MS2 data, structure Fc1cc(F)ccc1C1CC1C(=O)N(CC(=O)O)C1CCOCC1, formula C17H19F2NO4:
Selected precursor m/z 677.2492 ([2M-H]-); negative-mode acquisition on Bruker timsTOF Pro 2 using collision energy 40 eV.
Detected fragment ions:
'338.1214': 100 [C17H18F2NO4-]
'274.1260': 18
'244.1151': 2
